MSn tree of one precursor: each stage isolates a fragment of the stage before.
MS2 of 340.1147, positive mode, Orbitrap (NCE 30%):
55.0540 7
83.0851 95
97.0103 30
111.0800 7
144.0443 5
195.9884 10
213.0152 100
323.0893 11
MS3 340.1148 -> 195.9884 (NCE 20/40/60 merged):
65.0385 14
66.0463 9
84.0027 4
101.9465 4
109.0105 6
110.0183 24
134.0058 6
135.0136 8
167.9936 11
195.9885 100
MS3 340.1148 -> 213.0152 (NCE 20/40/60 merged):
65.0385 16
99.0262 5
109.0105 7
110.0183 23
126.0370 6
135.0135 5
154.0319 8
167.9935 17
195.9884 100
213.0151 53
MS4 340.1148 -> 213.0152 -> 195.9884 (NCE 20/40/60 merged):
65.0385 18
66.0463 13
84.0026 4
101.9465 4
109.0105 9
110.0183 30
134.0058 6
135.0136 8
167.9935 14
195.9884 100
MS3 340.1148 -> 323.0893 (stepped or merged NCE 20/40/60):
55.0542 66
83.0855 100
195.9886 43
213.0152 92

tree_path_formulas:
C15H22N3O2S2+ -(C7H16N2O)-> C8H6NOS2+
C15H22N3O2S2+ -(C7H13NO)-> C8H9N2OS2+ -(H3N)-> C8H6NOS2+
C15H22N3O2S2+ -(H3N)-> C15H19N2O2S2+
{"adduct": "[M+H]+", "formula": "C15H21N3O2S2", "smiles": "Cc1sc(NC(=S)NC(=O)C2CCCCC2)c(C(N)=O)c1C"}
